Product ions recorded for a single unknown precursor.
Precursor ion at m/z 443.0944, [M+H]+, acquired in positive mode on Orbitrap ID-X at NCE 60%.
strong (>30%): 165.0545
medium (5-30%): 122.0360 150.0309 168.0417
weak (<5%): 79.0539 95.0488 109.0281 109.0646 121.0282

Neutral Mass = 442.0866
Precursor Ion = C21H20ClN4O3S+
Fragments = 165.0545 C9H9O3+, 121.0282 C7H5O2+, 95.0488 C6H7O+
Formula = C21H19ClN4O3S
Rdbe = 14
Groups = amide, methoxy, benzene ring, pyrazole, thiazole, aryl chloride
Smiles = COc1cccc(C(=O)N(CCn2cccn2)c2nc3c(Cl)cccc3s2)c1OC
